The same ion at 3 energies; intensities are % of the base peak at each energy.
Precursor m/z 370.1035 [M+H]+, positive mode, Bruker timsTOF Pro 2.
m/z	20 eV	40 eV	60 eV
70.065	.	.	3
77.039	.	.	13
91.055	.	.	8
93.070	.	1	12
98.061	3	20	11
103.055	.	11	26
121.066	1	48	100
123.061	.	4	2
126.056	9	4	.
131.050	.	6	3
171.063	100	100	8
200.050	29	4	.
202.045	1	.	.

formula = C16H17F2N3O3S
smiles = CC(Sc1nnc(CN2CCCC2=O)o1)c1ccc(OC(F)F)cc1
